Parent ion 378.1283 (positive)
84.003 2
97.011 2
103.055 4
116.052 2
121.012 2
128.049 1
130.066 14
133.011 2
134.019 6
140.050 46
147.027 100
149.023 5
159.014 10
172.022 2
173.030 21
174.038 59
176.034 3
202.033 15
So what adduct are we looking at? [M+H]+. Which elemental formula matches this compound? C21H19N3O2S. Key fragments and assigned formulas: 174.038 C10H8NS+, 173.030 C10H7NS+, 140.050 C10H6N+. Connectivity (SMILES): Cc1nc(-c2cccs2)ccc1C(=O)Nc1ccccc1N1CCCC1=O. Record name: 2-methyl-N-[2-(2-oxopyrrolidin-1-yl)phenyl]-6-(thiophen-2-yl)pyridine-3-carboxamide. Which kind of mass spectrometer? Bruker timsTOF Pro 2. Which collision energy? 60 eV. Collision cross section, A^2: 193.8.
